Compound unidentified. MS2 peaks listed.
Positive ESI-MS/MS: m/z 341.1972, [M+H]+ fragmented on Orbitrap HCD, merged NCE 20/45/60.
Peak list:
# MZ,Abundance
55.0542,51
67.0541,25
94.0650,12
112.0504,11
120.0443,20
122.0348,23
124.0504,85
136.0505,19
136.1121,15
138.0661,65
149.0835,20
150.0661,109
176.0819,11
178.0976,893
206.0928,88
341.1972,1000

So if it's [M+H]+, the molecule itself is 341.1972 - 1.0073 = 340.1899 Da.
Searched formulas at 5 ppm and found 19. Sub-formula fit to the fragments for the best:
C19H24N4O2 0.0 ppm, 100%
C14H25ClN8 +2.5 ppm, 93%
C13H30Cl2N6 -2.9 ppm, 90%
C16H25FN4O3 -3.4 ppm, 100%
C12H21FN10O +4.5 ppm, 94%
Coverage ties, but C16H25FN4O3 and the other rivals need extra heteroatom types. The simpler C19H24N4O2 is right (0.0 ppm; RDBE 10).
Explaining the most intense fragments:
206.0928 C10H12N3O2+, loss of C9H13N
178.0976 C9H12N3O+, loss of C10H13NO
150.0661 C7H8N3O+, loss of C12H17NO
138.0661 C6H8N3O+, loss of C13H17NO
124.0504 C5H6N3O+, loss of C14H19NO
The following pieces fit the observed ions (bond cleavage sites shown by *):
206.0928 *C(=O)C1CCCN(c2cn[nH]c(=O)c2)C1
178.0976 *C1CCCN(c2cn[nH]c(=O)c2)C1
The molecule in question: 1-(6-OXO-1,6-DIHYDROPYRIDAZIN-4-YL)-N-[3-(PROPAN-2-YL)PHENYL]PIPERIDINE-3-CARBOXAMIDE (C19H24N4O2), SMILES CC(C)c1cccc(NC(=O)C2CCCN(c3cn[nH]c(=O)c3)C2)c1.
